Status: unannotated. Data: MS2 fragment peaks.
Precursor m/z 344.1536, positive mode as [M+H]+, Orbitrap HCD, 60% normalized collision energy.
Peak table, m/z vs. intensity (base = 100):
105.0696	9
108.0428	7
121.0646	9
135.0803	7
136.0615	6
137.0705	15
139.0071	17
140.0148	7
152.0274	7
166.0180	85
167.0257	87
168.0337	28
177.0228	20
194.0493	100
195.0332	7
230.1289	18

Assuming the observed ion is [M+H]+, M is 344.1536 - 1.0073 = 343.1463 Da.
formula_candidates=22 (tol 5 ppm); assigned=C17H21N5OS; error=-1.0 ppm; rdbe=10
Identify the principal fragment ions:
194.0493 C7H8N5S+, loss of C10H14O
177.0228 C7H5N4S+, loss of C10H17NO
168.0337 C5H6N5S+, loss of C12H16O
167.0257 C5H5N5S+, loss of C12H17O
166.0180 C5H4N5S+, loss of C12H18O
Verdict: 8-({2-[5-methyl-2-(propan-2-yl)phenoxy]ethyl}sulfanyl)-9H-purin-6-amine, formula C17H21N5OS, SMILES c1cc(C(C)C)c(OCCSc2nc3ncnc(N)c3[nH]2)cc1C.
